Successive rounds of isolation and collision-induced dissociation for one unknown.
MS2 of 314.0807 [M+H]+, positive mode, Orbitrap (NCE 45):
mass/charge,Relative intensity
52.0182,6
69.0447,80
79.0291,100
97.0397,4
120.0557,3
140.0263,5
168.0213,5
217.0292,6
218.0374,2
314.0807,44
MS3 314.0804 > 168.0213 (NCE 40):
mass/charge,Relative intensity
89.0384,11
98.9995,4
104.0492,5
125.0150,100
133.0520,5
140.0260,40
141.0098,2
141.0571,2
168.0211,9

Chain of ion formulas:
C15H13ClN5O+ -(C7H6N4)-> C8H7ClNO+
Identify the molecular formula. C15H12ClN5O
Assigned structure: Cc1c(Cl)cccc1NC(=O)c1ccc(-n2ccnc2)nn1
